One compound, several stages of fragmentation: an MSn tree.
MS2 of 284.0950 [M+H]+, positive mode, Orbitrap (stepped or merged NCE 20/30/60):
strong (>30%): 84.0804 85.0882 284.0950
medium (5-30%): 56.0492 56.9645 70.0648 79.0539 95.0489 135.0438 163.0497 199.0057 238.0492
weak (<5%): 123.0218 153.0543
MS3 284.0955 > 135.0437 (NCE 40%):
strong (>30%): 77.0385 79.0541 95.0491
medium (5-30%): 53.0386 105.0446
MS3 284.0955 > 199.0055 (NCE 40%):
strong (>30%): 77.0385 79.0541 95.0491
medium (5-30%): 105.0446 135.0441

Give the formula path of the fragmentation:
C13H18NO4S+ -(C5H11NO2S)-> C8H7O2+
C13H18NO4S+ -(C5H11N)-> C8H7O4S+
Molecular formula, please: C13H17NO4S
Putative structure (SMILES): c1(C(=O)O)cc(S(=O)(=O)N2CCCCC2)ccc1C
